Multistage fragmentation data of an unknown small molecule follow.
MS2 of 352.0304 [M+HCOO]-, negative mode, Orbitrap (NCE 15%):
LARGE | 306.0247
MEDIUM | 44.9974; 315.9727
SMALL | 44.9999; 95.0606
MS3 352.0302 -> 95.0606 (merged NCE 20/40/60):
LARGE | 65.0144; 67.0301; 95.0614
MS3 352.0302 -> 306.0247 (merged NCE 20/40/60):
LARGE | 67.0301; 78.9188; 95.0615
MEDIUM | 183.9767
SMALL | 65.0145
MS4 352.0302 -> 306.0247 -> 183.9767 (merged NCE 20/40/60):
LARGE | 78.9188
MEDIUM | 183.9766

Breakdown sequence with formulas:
C14H15BrN3O3- -(C9H8BrNO3)-> C5H7N2-
C14H15BrN3O3- -(CH2O2)-> C13H13BrN3O- -(C6H6N2O)-> C7H7BrN-
1. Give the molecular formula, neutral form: C13H14BrN3O
2. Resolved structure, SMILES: CCn1cc(C(=O)Nc2ccc(Br)c(C)c2)cn1
3. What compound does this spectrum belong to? N-(4-bromo-3-methylphenyl)-1-ethyl-1H-pyrazole-4-carboxamide
